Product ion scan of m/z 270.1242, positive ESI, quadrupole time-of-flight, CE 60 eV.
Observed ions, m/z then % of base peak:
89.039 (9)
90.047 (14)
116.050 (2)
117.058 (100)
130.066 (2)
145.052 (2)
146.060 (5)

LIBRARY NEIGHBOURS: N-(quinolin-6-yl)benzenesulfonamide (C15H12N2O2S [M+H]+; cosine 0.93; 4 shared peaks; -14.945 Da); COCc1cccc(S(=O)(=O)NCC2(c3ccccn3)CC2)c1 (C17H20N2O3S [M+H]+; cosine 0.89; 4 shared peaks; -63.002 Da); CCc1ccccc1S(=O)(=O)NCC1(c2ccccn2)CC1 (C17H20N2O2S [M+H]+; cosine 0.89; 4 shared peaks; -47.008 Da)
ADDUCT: [M+H]+
FORMULA: C15H15N3O2
PRECURSOR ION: C15H16N3O2+
FRAGMENTS: 146.060 C9H8NO+; 117.058 C8H7N+
SMILES: CCCc1nc(COc2ccc3ncccc3c2)no1
